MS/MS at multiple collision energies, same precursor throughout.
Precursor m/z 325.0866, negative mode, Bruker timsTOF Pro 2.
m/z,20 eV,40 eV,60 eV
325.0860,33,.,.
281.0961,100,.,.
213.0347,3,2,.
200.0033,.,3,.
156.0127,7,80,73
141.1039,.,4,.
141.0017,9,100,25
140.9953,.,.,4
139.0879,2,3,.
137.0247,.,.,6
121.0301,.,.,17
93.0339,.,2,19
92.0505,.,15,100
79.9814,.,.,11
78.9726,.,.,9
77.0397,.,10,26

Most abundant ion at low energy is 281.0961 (C13H17N2O3S-); at high energy it is 92.0505 (C6H6N-).
ADDUCT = [M-H]-
FRAGMENTS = 281.0961 C13H17N2O3S-, 156.0127 C6H6NO2S-, 141.0017 C6H5O2S-, 121.0301 C7H5O2-, 93.0339 C6H5O-, 92.0505 C6H6N-, 79.9814 H2NO2S-, 77.0397 C6H5-
FORMULA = C14H18N2O5S
SMILES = CCC1CC1NC(=O)CNS(=O)(=O)c1ccc(C(=O)O)cc1
